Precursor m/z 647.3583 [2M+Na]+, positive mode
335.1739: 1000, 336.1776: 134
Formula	C19H24N2O2
Instrument	Bruker timsTOF Pro 2
Collision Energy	stepped 20/40/60 eV
Ccs	269.5
